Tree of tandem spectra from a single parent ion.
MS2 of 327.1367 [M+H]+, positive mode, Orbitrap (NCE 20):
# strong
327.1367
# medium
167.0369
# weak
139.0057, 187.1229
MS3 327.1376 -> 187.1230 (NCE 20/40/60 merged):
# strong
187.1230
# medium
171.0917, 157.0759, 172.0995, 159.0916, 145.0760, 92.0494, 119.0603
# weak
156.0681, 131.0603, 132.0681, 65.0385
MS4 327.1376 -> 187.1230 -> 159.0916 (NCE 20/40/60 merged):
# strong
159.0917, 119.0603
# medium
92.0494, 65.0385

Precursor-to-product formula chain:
C18H20ClN4+ -(C6H5ClN2)-> C12H15N2+ -(C2H4)-> C10H11N2+
- State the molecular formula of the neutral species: C18H19ClN4
- Identify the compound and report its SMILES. CC(C)c1nc2ccccc2n1C1CN(c2ccncc2Cl)C1
